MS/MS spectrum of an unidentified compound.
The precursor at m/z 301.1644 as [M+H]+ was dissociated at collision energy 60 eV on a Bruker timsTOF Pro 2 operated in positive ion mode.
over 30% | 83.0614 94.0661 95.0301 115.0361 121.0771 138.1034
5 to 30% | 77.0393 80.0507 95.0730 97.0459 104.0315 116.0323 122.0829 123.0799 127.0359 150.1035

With [M+H]+ as the ion type, we get M = 301.1644 - 1.0073 = 300.1571.
Candidate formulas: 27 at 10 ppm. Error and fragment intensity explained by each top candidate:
C9H17FN10O +0.1 ppm, 92%
C14H19F3N4 +3.1 ppm, 97%
C16H20N4O2 -5.0 ppm, 67%
C11H20N6O4 +8.4 ppm, 82%
C13H21FN4O3 -8.8 ppm, 84%
C9H17FN10O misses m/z 104.0315; C14H19F3N4 gets it as C4H4F2N+.
C14H19F3N4 explains the most fragment signal, so it is taken as the formula (+3.1 ppm, 6 rings plus double bonds).
Subformula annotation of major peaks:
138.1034 C7H12N3+, loss of C7H8F3N
121.0771 C7H9N2+, loss of C7H11F3N2
116.0323 C5H4F2N+, loss of C9H16FN3
115.0361 C6H5F2+, loss of C8H15FN4
104.0315 C4H4F2N+, loss of C10H16FN3
94.0661 C6H8N+, loss of C8H12F3N3
80.0507 C5H6N+, loss of C9H14F3N3
Matched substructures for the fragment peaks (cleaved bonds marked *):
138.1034 *Nc1cc(C)nc(CC)n1
121.0771 *c1cc(C)nc(CC)n1
94.0661 *CC12CNCC1(*)C2
80.0507 *C12CNCC1(*)C2
Answer: rac-2-ethyl-6-methyl-N-{[(1R,5S)-5-(trifluoromethyl)-3-azabicyclo[3.1.0]hexan-1-yl]methyl}pyrimidin-4-amine; C14H19F3N4; FC(F)(F)C12CNCC1(CNc1cc(C)nc(CC)n1)C2
